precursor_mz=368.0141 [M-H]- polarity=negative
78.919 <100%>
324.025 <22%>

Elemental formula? C15H16BrNO5. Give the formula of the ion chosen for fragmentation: C15H15BrNO5-. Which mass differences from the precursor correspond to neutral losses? CO2 (carbon dioxide) to 324.025. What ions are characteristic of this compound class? 78.919 = bromide. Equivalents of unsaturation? 8. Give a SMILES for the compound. C1CCC(C(=O)O)CN1C(=O)c1cc(Br)c2c(c1)OCCO2. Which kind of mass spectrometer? Bruker timsTOF Pro 2. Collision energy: 40 eV. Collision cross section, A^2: 182.6.
